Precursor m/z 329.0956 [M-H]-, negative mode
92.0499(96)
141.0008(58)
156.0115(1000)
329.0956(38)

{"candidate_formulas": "C17H18N2O3S (-2.8 ppm), C11H23ClN2O5S (+3.8 ppm), C15H17F3N2OS (+4.6 ppm), C25H14O (-4.8 ppm); 39 CHNOPSFCl formulas within 5 ppm", "formula": "C17H18N2O3S", "precursor_ion": "C17H17N2O3S-", "fragments": "156.0115 C6H6NO2S-, 141.0008 C6H5O2S-, 92.0499 C6H6N-", "smiles": "O=C1CC(CNS(=O)(=O)c2ccccc2)CN1c1ccccc1", "instrument": "Orbitrap ID-X", "collision_energy": "45% (normalized)"}
